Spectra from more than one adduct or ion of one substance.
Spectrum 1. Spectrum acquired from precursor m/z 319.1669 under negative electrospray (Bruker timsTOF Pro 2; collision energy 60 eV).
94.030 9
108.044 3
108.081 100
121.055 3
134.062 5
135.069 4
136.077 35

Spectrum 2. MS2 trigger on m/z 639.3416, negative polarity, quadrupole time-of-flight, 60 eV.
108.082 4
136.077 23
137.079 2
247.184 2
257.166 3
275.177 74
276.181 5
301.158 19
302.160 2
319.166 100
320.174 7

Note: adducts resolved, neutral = 320.1742 from 319.1669 as [M-H]-, 320.1744 from 639.3416 as [2M-H]-.
formula	C17H24N2O4
fragments	from the [2M-H]- precursor, 319.166 C17H23N2O4-; 275.177 C16H23N2O2-; 257.166 C16H21N2O-; 136.077 C8H10NO-; 108.082 C7H10N-
smiles	CC(C)c1cc(C(=O)N2CCCCC2CCC(=O)O)cc(O)n1
